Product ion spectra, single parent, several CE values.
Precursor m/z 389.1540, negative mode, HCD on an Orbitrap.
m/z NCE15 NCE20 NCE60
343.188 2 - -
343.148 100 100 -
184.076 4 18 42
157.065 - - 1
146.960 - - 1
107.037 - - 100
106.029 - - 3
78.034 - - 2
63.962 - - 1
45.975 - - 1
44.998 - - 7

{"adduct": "[M+HCOO]-", "formula": "C19H24N2O2S", "smiles": "CC(C)OCCCNC(=S)Nc1ccc(Oc2ccccc2)cc1"}
